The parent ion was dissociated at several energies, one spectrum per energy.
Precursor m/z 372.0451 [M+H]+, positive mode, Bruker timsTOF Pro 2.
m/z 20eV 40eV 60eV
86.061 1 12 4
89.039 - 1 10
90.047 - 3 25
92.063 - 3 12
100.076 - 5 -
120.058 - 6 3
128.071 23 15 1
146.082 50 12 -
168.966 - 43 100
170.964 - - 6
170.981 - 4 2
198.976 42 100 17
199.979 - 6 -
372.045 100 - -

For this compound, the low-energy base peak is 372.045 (C15H19BrNO5+) and the high-energy base peak is 168.966 (C7H6Br+).
Q: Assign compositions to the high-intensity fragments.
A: 198.976 C8H8BrO+; 168.966 C7H6Br+; 146.082 C6H12NO3+; 128.071 C6H10NO2+; 92.063 C7H8+; 90.047 C7H6+; 86.061 C4H8NO+
Q: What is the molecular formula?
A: C15H18BrNO5
Q: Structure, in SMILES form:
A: Brc1ccc(OC)c(CC(=O)N2CCOC(CC(=O)O)C2)c1
Q: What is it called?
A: 2-{4-[2-(5-bromo-2-methoxyphenyl)acetyl]morpholin-2-yl}acetic acid
